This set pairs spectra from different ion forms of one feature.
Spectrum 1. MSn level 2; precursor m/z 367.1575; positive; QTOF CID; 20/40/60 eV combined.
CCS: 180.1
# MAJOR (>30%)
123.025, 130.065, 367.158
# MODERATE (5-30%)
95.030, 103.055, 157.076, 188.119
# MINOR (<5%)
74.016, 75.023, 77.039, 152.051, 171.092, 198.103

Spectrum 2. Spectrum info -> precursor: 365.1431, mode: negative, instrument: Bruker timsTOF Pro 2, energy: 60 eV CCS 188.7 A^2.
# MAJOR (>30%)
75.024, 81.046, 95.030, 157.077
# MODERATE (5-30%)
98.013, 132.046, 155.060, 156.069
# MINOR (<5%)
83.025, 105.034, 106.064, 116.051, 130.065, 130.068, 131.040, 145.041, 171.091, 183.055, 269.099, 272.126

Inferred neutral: 366.1502 from 367.1575 as [M+H]+; 366.1504 from 365.1431 as [M-H]-
Formula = C20H19FN4O2
Fragments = from the [M-H]- precursor, 157.077 C10H9N2-; 132.046 C8H6NO-; 95.030 C6H4F-; 81.046 C4H5N2-; 75.024 C6H3-
Smiles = Cc1nccn1-c1ccccc1CNC(=O)CNC(=O)c1ccccc1F
